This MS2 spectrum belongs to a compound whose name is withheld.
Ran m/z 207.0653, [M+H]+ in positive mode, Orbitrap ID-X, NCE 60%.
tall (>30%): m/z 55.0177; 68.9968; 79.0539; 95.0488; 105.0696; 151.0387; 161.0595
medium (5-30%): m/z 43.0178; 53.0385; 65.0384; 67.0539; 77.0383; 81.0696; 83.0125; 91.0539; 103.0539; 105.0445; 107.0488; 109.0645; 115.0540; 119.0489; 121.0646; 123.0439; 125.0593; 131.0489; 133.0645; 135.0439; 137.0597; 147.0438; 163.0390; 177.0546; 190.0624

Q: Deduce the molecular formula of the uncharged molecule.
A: C11H10O4
Q: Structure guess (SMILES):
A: Cc1cc(O)cc2c(=O)oc(CO)cc12
